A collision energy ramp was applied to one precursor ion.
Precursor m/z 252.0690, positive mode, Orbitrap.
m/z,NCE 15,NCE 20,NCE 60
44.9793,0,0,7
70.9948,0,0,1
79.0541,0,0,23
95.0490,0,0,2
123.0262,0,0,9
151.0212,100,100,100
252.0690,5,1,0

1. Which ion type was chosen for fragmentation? [M+H]+
2. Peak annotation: 151.0212 C8H7OS+
3. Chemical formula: C12H13NO3S
4. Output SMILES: O=C(NC1(C(=O)O)CC1)c1cc2c(s1)CCC2
